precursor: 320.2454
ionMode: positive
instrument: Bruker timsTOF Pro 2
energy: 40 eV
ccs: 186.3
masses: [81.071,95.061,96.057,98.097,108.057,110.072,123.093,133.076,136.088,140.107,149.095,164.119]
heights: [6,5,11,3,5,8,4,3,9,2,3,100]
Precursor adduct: [M+H]+
Mass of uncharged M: 319.2372
What's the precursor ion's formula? C17H30N5O+
What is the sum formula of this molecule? C17H29N5O
Substructure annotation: amide; secondary amine; aniline nitrogen; piperidine; pyrazole
SMILES: C(C)(=O)NC1CCC(NC2CCCN(c3ccnn3C)C2)CC1
